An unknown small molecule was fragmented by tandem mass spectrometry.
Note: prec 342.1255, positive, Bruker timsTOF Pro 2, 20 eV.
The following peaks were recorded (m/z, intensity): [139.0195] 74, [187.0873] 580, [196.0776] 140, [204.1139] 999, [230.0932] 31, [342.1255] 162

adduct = [M+H]+
formula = C18H16FN3O3
name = 4-fluoro-2-hydroxy-N-[1-(1-oxo-1,2-dihydrophthalazin-2-yl)propan-2-yl]benzamide
smiles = CC(Cn1ncc2ccccc2c1=O)NC(=O)c1ccc(F)cc1O
